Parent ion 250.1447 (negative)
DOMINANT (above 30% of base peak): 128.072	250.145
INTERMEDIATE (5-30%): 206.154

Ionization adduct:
[M-H]-
Monoisotopic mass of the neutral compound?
251.1521
Possible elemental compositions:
C14H21NO3 (-0.7 ppm), C7H21N7OS (-3.4 ppm), C11H22FNO4 (-5.2 ppm); 8 CHNOPSFCl formulas within 10 ppm
Formula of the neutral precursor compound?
C14H21NO3
Give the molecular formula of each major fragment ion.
206.154 C13H20NO-; 128.072 C6H10NO2-
Neutral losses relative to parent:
CO2 (carbon dioxide) to 206.154
Title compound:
1-[2-(cyclohex-1-en-1-yl)acetyl]piperidine-4-carboxylic acid
Which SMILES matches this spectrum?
O=C(O)C1CCN(C(=O)CC2=CCCCC2)CC1
Which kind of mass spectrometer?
Bruker timsTOF Pro 2
Which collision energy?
20 eV
CCS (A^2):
179.2
